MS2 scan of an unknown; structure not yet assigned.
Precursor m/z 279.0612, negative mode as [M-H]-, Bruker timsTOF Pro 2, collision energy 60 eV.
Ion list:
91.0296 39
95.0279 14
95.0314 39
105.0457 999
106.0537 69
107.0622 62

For [M-H]- the neutral molecule weighs 279.0612 + 1.0073 = 280.0685.
43 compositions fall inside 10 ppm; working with C13H13FN2O2S (+1.1 ppm; RDBE 8).
Fragments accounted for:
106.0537 C6H6N2-, loss of C7H6FO2S
105.0457 C6H5N2-, loss of C7H7FO2S
95.0314 C6H4F-, loss of C7H8N2O2S
91.0296 C5H3N2-, loss of C8H9FO2S
Possible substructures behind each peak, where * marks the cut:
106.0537 *Nc1ncccc1C
105.0457 *Nc1ncccc1C
95.0314 *c1cccc(F)c1
91.0296 *Nc1ncccc1*
Result: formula C13H13FN2O2S, SMILES Cc1cccnc1NS(=O)(=O)Cc1cccc(F)c1
